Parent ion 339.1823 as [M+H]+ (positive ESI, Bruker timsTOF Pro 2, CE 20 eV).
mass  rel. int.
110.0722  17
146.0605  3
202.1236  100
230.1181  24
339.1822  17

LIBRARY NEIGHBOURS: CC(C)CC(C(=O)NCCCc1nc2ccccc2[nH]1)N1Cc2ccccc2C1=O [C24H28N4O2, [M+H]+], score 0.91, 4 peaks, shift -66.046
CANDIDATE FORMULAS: C11H24ClFN8O (+1.4 ppm), C19H22N4O2 (+2.2 ppm), C17H27N2O3P (-2.7 ppm); 38 CHNOPSFCl formulas within 10 ppm
FORMULA: C19H22N4O2
RDBE: 11
SMILES: Cc1nnccc1NC(=O)C(CC(C)C)N1Cc2ccccc2C1=O
NAME: (2R)-4-methyl-N-(3-methylpyridazin-4-yl)-2-(1-oxo-2,3-dihydro-1H-isoindol-2-yl)pentanamide
